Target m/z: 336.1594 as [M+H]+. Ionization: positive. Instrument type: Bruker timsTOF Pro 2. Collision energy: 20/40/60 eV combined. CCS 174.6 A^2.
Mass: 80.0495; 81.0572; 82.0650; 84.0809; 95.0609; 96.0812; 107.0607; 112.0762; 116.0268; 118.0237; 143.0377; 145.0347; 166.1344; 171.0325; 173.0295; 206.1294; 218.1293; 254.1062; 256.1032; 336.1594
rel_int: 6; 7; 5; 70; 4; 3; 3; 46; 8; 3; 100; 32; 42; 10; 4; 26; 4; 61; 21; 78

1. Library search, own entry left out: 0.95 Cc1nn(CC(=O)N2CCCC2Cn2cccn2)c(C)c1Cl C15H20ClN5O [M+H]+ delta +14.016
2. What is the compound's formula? C16H22ClN5O
3. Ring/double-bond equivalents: 8
4. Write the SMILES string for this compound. Cc1cnn(CC2CCCN2C(=O)Cn2nc(C)c(Cl)c2C)c1
